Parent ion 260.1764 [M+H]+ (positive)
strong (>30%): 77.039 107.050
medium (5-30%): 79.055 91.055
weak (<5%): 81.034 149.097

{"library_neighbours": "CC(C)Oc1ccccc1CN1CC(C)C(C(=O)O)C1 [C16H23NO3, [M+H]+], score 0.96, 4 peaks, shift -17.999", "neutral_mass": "259.1685", "formula": "C15H21N3O", "diagnostic_ions": "91.055 = benzyl/tropylium; 77.039 = phenyl", "smiles": "CCCOc1cccc(CNCCn2ccnc2)c1", "name": "[2-(1H-imidazol-1-yl)ethyl][(3-propoxyphenyl)methyl]amine", "instrument": "Bruker timsTOF Pro 2", "collision_energy": "60 eV", "ccs": "159.2"}
